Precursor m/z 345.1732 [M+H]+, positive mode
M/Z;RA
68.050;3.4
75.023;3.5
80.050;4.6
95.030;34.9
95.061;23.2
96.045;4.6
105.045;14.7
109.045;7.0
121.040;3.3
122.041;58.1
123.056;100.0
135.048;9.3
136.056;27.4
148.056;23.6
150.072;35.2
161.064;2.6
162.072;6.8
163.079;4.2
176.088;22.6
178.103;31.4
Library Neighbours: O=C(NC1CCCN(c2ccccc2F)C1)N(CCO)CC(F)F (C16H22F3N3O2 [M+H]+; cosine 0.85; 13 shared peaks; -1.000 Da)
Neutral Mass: 344.1649
Candidate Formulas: C18H21FN4O2 (+3.1 ppm), C18H30ClO2P (-3.7 ppm), C19H30Cl2O (-4.2 ppm), C18H29FOS2 (+4.5 ppm), C13H28O10 (-6.8 ppm); 52 CHNOPSFCl formulas within 10 ppm
Formula: C18H21FN4O2
Smiles: Cc1ccc(=O)n(CC(=O)NC2CCCN(c3cccc(F)c3)C2)n1
Instrument: Bruker timsTOF Pro 2
Collision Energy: 60 eV
Ccs: 180.1
